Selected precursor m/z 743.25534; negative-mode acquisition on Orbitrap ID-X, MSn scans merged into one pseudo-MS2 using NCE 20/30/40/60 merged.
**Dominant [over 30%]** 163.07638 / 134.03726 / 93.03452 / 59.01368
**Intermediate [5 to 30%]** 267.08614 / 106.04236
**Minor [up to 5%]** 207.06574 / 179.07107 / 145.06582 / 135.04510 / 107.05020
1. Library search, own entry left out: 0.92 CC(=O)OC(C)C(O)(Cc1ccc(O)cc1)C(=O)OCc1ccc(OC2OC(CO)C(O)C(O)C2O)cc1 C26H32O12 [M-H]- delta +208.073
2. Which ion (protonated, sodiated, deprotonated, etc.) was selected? [M-H]-
3. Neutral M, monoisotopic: 744.2629
4. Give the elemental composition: C37H44O16
5. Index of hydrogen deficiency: 16
6. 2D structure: CC(=O)OC(C)C(O)(Cc1ccc(O)cc1)C(=O)OC(C)C(O)(Cc1ccc(O)cc1)C(=O)OCc1ccc(OC2OC(CO)C(O)C(O)C2O)cc1
